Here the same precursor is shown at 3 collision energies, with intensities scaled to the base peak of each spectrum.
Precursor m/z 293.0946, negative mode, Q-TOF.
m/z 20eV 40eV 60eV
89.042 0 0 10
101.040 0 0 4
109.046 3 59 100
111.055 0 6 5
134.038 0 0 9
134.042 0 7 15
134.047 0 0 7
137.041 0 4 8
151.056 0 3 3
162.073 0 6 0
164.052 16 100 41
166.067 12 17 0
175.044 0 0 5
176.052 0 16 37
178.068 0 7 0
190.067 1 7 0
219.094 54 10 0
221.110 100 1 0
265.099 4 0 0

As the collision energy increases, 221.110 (C12H14FN2O-) gives way to 109.046 (C7H6F-) as the dominant ion.
1. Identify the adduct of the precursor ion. [M-H]-
2. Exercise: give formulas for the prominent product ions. 221.110 C12H14FN2O-; 219.094 C12H12FN2O-; 176.052 C10H7FNO-; 166.067 C9H9FNO-; 164.052 C9H7FNO-; 134.042 C8H5FN-; 109.046 C7H6F-
3. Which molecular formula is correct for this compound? C14H15FN2O4
4. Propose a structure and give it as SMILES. Cc1cc(C(=O)N2CCN(C(=O)C(=O)O)CC2)ccc1F
